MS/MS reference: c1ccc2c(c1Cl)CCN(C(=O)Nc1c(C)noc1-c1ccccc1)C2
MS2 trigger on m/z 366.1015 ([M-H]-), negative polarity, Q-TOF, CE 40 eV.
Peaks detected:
77.0394 137
120.0453 106
130.0307 78
131.0378 999
160.0410 832
171.0564 98
172.0645 178
173.0726 132
184.0883 74
199.0510 239
219.0336 256
